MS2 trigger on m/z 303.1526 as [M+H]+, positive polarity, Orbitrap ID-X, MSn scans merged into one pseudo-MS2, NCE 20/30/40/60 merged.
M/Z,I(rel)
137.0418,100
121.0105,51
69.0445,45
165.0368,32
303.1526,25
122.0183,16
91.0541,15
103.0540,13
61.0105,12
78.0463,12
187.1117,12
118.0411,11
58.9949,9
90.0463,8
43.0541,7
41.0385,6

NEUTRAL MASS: 302.1453
FORMULA: C17H22N2OS
NAME: Neticonazole
SMILES: CCCCCOc1ccccc1C(=CSC)n1ccnc1
